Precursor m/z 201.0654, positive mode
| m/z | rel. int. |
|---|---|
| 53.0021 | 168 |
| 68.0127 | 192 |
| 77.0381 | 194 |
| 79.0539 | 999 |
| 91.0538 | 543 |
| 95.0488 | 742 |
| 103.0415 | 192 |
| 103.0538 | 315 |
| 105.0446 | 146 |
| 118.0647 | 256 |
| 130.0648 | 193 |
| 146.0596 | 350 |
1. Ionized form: [M+H-H2O]+
2. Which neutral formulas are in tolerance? C7H14F3O2P (+1.5 ppm), C6H11ClN6O (+1.8 ppm), C11H10N2O3 (-2.1 ppm); 6 CHNOPSFCl formulas within 5 ppm
3. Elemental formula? C11H10N2O3
4. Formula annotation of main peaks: 91.0538 C7H7+, 79.0539 C6H7+, 77.0381 C6H5+, 68.0127 C3H2NO+
5. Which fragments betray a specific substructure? 77.0381 = phenyl
6. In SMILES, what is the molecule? Cc1ccc(-n2[nH]c(C(=O)O)cc2=O)cc1
7. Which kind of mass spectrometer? Orbitrap ID-X
8. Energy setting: NCE 20/45/60 merged
